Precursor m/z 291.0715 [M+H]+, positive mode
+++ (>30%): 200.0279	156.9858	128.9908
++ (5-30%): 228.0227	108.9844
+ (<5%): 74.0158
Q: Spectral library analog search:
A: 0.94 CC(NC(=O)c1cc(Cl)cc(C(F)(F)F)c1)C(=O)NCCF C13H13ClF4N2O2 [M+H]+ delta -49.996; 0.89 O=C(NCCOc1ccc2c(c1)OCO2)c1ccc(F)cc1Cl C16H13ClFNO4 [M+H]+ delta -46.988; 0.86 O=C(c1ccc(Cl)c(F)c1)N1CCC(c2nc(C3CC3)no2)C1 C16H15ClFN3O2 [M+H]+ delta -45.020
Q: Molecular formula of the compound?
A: C12H13ClF2N2O2
Q: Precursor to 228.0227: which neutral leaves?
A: C2H6FN
Q: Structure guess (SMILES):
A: CC(NC(=O)c1ccc(F)c(Cl)c1)C(=O)NCCF
Q: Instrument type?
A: Bruker timsTOF Pro 2
Q: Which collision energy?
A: 20/40/60 eV combined
Q: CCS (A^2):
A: 230.2
